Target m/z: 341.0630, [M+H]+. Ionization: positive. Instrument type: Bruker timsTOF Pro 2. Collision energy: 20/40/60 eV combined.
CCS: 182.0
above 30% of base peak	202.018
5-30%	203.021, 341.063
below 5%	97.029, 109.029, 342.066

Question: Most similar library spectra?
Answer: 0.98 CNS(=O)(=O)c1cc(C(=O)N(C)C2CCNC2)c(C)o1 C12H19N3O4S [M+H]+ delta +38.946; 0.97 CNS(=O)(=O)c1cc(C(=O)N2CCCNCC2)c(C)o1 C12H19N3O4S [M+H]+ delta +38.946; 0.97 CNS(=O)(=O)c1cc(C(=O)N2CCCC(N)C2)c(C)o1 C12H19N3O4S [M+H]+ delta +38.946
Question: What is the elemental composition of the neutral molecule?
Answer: C14H16N2O4S2
Question: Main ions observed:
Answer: 202.018 C7H8NO4S+
Question: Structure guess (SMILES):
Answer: CNS(=O)(=O)c1cc(C(=O)N2CCc3sccc3C2)c(C)o1
